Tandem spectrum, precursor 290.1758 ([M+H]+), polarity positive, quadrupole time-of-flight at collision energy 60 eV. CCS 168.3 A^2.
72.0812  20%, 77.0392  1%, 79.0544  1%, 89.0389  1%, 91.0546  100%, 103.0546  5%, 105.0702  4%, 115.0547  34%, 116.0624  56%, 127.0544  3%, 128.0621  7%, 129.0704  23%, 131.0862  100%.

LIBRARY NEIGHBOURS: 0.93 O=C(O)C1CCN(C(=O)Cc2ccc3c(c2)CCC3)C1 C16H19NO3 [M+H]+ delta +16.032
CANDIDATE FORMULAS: C10H23N7OS (+0.2 ppm), C17H23NO3 (+2.5 ppm), C12H23F4NO2 (+7.0 ppm); 11 CHNOPSFCl formulas within 10 ppm
FORMULA: C17H23NO3
DIAGNOSTIC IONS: 91.0546 = benzyl/tropylium, 72.0812 = valine immonium
SMILES: C(C(=O)NC(C(=O)OC)C(C)C)c1ccc2c(c1)CCC2
